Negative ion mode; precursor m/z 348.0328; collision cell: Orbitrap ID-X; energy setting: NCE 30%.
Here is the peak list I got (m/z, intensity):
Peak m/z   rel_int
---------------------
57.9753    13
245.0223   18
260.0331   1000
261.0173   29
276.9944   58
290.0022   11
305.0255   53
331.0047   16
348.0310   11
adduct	[M-H]-
formula	C14H12ClN5O2S
rdbe	11
name	HS38
smiles	c1(Cl)cccc(-n2ncc3c(=O)[nH]c(SC(C)C(N)=O)nc32)c1
